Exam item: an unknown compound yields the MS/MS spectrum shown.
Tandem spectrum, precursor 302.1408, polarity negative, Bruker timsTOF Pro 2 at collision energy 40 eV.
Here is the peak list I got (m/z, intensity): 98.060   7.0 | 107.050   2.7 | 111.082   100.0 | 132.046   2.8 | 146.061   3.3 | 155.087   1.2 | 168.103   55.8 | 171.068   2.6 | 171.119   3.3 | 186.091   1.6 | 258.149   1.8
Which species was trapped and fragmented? [M-H]-. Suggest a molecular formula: C17H21NO4. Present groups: carboxylic acid; amide; benzene ring. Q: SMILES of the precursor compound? C=C(C)C1OCCC1C(=O)N(C)Cc1ccc(C(=O)O)cc1.
